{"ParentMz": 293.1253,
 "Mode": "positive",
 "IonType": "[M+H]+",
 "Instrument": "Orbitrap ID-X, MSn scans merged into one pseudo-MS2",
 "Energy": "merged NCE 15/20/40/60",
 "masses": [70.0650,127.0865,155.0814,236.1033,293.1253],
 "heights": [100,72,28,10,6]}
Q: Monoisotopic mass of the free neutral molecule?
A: 292.1172
Q: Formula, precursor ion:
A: C13H17N4O4+
Q: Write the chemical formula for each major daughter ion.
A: 155.0814 C7H11N2O2+, 127.0865 C6H11N2O+, 70.0650 C4H8N+
Q: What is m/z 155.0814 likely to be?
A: C7H11N2O2+
Q: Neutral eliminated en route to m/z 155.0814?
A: C6H6N2O2
Q: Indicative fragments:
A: 70.0650 = pyrrolinium (proline/pyrrolidine immonium)
Q: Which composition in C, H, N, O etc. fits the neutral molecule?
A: C13H16N4O4
Q: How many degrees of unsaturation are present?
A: 8
Q: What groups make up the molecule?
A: amide, primary amine, nitro, benzene ring, pyrrolidine
Q: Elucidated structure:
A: NCC(=O)N1CCCC1C(=O)Nc1ccc([N+](=O)[O-])cc1
